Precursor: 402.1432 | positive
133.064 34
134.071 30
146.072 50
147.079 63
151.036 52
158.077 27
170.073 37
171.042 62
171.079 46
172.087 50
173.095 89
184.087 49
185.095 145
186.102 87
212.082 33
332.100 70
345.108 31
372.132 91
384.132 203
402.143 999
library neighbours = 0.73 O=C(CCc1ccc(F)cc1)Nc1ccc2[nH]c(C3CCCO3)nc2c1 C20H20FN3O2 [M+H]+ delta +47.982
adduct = [M+H]+
neutral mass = 401.1351
candidate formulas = C16H16FN9O3 (-0.2 ppm), C21H18F3N3O2 (+2.0 ppm), C11H25ClFN9S2 (+3.1 ppm), C12H25F5N3O2PS (+8.5 ppm); 141 CHNOPSFCl formulas within 10 ppm
formula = C21H18F3N3O2
precursor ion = C21H19F3N3O2+
fragments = 384.132 C21H17F3N3O+, 372.132 C20H17F3N3O+, 186.102 C11H12N3+
smiles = O=C(Nc1ccc2[nH]c(C3CCCO3)nc2c1)C1CC1c1cc(F)c(F)c(F)c1
instrument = Bruker timsTOF Pro 2
collision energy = stepped 20/40/60 eV
ccs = 208.2
